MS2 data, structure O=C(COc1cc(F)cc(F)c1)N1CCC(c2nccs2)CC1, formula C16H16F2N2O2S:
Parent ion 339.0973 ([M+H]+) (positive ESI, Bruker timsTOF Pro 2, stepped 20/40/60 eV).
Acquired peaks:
<MZ>339.0985 112.0222 138.0378 113.0206 125.0299 167.0643 209.0750 96.0814</MZ>
<intensity>100 32 12 10 10 10 9 8</intensity>
<label>"C16H17F2N2O2S+" "" "" "C6H3F2+" "C6H7NS+" "" "" "C6H10N+"</label>
